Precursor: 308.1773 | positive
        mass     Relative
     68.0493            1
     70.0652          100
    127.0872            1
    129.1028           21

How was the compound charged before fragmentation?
[M+H]+
Empirical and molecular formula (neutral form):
C16H22FN3O2
Annotate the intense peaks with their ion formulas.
129.1028 C6H13N2O+; 70.0652 C4H8N+
Which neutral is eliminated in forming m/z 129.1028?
C10H10FNO
Characteristic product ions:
70.0652 = pyrrolinium (proline/pyrrolidine immonium)
Elucidated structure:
CNC(=O)C1CCCN1C(=O)NCCCc1cccc(F)c1
Assigned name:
N1-[3-(3-fluorophenyl)propyl]-N2-methylpyrrolidine-1,2-dicarboxamide
Instrument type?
Bruker timsTOF Pro 2
CE:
40 eV
CCS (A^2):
165.1
